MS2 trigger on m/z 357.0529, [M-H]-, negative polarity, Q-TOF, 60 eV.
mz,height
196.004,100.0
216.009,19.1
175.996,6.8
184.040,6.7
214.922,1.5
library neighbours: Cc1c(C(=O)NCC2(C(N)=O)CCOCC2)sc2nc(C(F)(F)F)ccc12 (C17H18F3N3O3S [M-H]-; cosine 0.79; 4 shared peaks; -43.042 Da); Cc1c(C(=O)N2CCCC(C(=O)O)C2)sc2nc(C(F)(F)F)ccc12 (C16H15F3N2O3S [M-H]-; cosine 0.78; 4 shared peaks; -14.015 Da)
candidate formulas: C15H13F3N2O3S (+0.8 ppm), C10H16F6N2OS2 (-1.8 ppm), C9H16Cl2F4N4O2 (+4.3 ppm), C13H13ClF2N6S (+6.4 ppm), C13H7FN8O4 (+7.7 ppm); 148 CHNOPSFCl formulas within 10 ppm
formula: C15H13F3N2O3S
smiles: Cc1c(C(=O)N2CCC(C(=O)O)C2)sc2nc(C(F)(F)F)ccc12
